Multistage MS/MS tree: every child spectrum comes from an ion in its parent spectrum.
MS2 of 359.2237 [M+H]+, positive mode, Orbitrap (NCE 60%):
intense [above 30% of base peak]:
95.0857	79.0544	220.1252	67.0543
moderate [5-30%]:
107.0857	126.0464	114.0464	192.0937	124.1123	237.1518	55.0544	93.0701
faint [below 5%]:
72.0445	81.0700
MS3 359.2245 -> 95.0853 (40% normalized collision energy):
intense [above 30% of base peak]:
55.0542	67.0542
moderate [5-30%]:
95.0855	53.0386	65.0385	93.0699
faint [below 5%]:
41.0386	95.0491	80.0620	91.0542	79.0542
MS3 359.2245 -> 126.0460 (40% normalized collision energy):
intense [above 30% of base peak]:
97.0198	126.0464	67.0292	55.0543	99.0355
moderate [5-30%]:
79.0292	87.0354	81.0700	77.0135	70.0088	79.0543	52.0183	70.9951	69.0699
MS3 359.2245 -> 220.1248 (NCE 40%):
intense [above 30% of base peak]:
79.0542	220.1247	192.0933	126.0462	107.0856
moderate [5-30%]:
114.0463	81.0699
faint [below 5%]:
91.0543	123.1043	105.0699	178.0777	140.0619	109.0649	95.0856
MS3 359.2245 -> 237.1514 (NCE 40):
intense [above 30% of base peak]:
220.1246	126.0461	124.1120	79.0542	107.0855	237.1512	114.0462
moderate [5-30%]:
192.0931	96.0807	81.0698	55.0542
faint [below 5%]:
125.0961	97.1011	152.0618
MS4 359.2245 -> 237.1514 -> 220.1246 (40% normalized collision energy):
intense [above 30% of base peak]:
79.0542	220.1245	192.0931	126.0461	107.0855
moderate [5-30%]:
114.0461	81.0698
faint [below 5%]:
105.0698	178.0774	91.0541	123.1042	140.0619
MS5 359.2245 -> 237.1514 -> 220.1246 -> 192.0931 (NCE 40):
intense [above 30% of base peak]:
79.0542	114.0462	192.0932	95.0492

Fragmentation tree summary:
C20H28FN4O+ -(C13H17FN4O)-> C7H11+
C20H28FN4O+ -(C15H23NO)-> C5H5FN3+
C20H28FN4O+ -(C8H13NO)-> C12H15FN3+
C20H28FN4O+ -(C8H10O)-> C12H18FN4+ -(H3N)-> C12H15FN3+ -(C2H4)-> C10H11FN3+
Question: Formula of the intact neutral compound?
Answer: C20H27FN4O
Question: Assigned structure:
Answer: O=C(NC12CCCC1N(c1cc(F)ncn1)CCC2)C1CC2CCCC21
